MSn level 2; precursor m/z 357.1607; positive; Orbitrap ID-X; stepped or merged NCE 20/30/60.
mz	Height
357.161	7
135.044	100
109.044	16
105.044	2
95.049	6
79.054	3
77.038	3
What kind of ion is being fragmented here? [M+H]+
Based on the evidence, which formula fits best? C20H21FN2O3
SMILES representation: COc1ccccc1C(=O)NCC1CC(=O)N(Cc2ccc(F)cc2)C1
